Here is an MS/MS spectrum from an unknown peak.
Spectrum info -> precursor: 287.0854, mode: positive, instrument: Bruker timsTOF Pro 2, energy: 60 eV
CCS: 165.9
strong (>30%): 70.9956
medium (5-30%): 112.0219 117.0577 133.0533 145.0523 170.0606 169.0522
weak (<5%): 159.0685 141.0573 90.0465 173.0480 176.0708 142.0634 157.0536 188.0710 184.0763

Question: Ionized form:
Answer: [M+H]+
Question: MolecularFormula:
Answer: C15H14N2O2S
Question: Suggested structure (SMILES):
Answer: COc1ccc2c(OCc3csc(C)n3)ccnc2c1
